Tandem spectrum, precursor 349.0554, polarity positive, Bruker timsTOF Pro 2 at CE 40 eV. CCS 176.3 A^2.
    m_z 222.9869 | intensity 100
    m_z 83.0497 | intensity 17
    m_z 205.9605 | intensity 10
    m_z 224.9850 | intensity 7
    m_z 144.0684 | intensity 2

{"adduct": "[M+H]+", "formula": "C16H17BrN2O2", "smiles": "O=C(CC1CCOCC1)Nc1nccc2cc(Br)ccc12", "name": "N-(6-bromoisoquinolin-1-yl)-2-(oxan-4-yl)acetamide"}
